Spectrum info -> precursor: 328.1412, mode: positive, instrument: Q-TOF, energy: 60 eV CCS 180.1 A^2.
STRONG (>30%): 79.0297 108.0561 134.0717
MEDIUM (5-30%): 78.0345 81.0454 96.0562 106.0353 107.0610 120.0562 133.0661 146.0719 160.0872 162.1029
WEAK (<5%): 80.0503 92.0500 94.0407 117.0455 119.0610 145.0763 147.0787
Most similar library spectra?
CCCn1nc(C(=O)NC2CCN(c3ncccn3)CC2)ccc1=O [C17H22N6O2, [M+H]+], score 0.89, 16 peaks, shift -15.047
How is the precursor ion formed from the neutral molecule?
[M+H]+
What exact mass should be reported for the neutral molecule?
327.1331
Formula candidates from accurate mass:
C16H17N5O3 (+2.4 ppm), C12H25NO7S (-3.8 ppm), C12H21F3N3O2P (+4.8 ppm), C15H21NO7 (+6.5 ppm); 42 CHNOPSFCl formulas within 10 ppm
Formula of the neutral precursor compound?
C16H17N5O3
Structural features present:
carboxylic acid; amide; pyridine; piperidine; pyrimidine
Which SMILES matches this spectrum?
O=C(NC1CCCN(c2ncccn2)C1)c1ccc(C(=O)O)nc1
